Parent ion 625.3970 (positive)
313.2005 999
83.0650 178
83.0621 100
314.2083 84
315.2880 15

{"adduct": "[2M+H]+", "formula": "C18H24N4O", "smiles": "Cc1[nH]ncc1CNC(=O)NC1CCC(c2ccccc2)CC1", "instrument": "Bruker timsTOF Pro 2", "collision_energy": "40 eV", "ccs": "256.2"}
